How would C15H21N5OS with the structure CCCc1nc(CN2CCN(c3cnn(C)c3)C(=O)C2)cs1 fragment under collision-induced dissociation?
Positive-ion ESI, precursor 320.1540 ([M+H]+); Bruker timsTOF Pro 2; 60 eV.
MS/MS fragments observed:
70.0663 | 5% C4H8N+; 70.9963 | 88%; 80.0508 | 5% C5H6N+; 83.0617 | 10% C4H7N2+; 95.0612 | 10% C5H7N2+; 96.0689 | 6% C5H8N2+; 99.0144 | 5% C4H5NS+; 108.0565 | 12% C5H6N3+; 109.0640 | 7%; 110.0720 | 34% C5H8N3+; 112.0219 | 6% C5H6NS+; 113.0300 | 5% C5H7NS+; 122.0717 | 5% C6H8N3+; 123.0804 | 6%; 124.0880 | 18% C6H10N3+; 125.0302 | 30% C6H7NS+; 134.0712 | 5% C7H8N3+; 137.0832 | 11% C6H9N4+; 140.0537 | 100% C7H10NS+; 151.0983 | 9% C7H11N4+
Collision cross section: 177.8
